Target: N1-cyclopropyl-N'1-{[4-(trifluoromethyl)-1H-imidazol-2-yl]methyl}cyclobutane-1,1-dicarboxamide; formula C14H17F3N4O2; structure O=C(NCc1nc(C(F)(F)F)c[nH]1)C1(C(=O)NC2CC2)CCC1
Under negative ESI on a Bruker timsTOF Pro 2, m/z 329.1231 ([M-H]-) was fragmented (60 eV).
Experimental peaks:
mz 164.045 intens 3
mz 164.041 intens 3
mz 158.034 intens 4
mz 135.017 intens 43
mz 124.030 intens 24
mz 98.060 intens 100
